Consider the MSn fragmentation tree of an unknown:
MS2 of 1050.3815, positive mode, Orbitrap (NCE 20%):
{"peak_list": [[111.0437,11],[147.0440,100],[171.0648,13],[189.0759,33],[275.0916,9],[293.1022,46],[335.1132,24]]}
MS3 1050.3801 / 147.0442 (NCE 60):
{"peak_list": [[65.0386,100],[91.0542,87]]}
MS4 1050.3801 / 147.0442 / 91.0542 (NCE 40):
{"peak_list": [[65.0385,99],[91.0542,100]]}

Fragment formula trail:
C49H64NO24+, minus C40H57NO22 gives C9H7O2+, minus C2O2 gives C7H7+
1. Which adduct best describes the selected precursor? [M+NH4]+
2. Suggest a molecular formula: C49H60O24
3. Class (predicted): Flavonoid glycosides
4. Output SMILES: c1(O)cc(OC2OC(C)C(OC3OC(C)C(O)C(O)C3OC(C)=O)C(O)C2OC(=O)C=Cc2ccc(O)cc2)c(C(=O)CCc2ccc(O)cc2)c(O)c1C1OCC(O)C(O)C1OC1OC(C)C(O)C(O)C1O
